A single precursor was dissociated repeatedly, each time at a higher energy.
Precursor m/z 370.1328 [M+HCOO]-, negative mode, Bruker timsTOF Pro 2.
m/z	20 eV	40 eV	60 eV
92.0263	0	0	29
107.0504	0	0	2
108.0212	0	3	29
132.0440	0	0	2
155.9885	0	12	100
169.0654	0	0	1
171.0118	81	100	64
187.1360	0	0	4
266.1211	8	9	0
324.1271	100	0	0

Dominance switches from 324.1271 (C16H22NO4S-) to 155.9885 (C6H4O3S-) across the collision energy range.
{"fragments": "324.1271 C16H22NO4S-; 171.0118 C7H7O3S-; 155.9885 C6H4O3S-; 108.0212 C6H4O2-; 92.0263 C6H4O-", "formula": "C16H23NO4S", "smiles": "CS(=O)(=O)c1ccc(OCC(=O)NC2CCCCCC2)cc1"}
